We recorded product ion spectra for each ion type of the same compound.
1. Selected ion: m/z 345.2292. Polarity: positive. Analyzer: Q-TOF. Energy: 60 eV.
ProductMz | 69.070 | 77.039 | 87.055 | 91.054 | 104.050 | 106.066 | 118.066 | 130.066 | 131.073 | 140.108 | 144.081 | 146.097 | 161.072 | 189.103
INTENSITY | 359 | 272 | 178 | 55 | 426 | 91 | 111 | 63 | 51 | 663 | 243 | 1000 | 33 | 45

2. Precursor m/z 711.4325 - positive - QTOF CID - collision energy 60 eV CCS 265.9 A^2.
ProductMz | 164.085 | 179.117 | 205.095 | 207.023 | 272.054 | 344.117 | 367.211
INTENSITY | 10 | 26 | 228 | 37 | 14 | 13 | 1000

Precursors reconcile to 344.2219 from 345.2292 as [M+H]+; 344.2216 from 711.4325 as [2M+Na]+.
- State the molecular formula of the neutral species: C19H28N4O2
- Major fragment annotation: from the [M+H]+ precursor, 146.097 C10H12N+, 140.108 C8H14NO+, 104.050 C7H6N+, 77.039 C6H5+, 69.070 C5H9+
- Give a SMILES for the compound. O=C(NCCNC(=O)C1CCCC1)NC1CCN(c2ccccc2)C1
